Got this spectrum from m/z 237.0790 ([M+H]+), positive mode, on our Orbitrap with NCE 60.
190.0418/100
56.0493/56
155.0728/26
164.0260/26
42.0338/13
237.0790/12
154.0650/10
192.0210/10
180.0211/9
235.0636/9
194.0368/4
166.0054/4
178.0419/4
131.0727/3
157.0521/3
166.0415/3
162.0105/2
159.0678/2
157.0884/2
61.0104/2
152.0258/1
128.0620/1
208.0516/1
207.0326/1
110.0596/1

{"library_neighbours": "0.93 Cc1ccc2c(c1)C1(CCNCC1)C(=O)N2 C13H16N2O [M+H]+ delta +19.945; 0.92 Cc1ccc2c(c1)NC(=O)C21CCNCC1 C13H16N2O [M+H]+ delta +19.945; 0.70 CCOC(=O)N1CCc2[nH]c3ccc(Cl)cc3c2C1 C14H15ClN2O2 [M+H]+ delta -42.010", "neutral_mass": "236.0716", "formula": "C12H13ClN2O", "fragments": "190.0418 C11H9ClN+, 164.0260 C9H7ClN+, 155.0728 C11H9N+, 56.0493 C3H6N+, 42.0338 C2H4N+", "smiles": "C1CC2(CCN1)C(=O)Nc1cc(Cl)ccc12"}
